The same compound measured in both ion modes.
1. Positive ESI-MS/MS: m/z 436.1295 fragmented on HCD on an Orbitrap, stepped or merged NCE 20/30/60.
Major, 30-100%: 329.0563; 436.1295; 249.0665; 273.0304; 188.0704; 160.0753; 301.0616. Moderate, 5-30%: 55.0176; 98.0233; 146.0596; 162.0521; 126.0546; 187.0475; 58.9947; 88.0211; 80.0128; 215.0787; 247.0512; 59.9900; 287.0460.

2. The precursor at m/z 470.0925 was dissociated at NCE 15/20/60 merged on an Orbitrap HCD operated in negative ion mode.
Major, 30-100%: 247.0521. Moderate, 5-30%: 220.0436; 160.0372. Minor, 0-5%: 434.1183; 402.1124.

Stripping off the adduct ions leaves 435.1222 from 436.1295 as [M+H]+; 435.1231 from 470.0925 as [M+Cl]-.
Question: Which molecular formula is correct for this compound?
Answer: C21H20F3N3O2S
Question: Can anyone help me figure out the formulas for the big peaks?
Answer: from the [M+H]+ precursor, 329.0563 C14H12F3N2O2S+, 273.0304 C11H8F3N2OS+, 249.0665 C10H12F3N2S+, 188.0704 C11H10NO2+, 160.0753 C10H10NO+
Question: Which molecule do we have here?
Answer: 2-(3-ethyl-4-oxo-2-{[3-(trifluoromethyl)phenyl]imino}-1,3-thiazolidin-5-yl)-N-(3-methylphenyl)acetamide
Question: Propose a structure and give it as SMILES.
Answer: C(F)(F)(F)c1cccc(N=C2SC(CC(=O)Nc3cccc(C)c3)C(=O)N2CC)c1
